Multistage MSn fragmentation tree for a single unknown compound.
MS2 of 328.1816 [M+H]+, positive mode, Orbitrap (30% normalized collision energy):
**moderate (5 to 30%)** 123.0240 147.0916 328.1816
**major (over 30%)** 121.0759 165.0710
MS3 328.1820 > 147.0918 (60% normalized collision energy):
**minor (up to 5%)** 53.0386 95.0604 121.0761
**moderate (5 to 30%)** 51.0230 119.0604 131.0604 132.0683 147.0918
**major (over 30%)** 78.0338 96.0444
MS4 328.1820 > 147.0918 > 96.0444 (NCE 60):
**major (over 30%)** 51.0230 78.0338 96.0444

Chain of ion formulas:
C19H23FN3O+ -(C10H12FNO)-> C9H11N2+
FORMULA: C19H22FN3O
SMILES: O=C(CCCN1CCN(c2ccccn2)CC1)c1ccc(F)cc1
NAME: Azaperone
